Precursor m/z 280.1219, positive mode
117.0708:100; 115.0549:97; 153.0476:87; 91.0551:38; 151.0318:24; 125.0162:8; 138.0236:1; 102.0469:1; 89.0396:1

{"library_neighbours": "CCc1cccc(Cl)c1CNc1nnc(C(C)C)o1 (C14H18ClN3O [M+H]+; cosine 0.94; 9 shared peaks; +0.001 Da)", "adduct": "[M+H]+", "formula": "C14H18ClN3O", "fragments": "153.0476 C9H10Cl+; 117.0708 C9H9+; 115.0549 C9H7+", "smiles": "CCCc1nnc(NCc2c(Cl)cccc2CC)o1", "instrument": "Bruker timsTOF Pro 2", "collision_energy": "40 eV", "ccs": "164.1"}
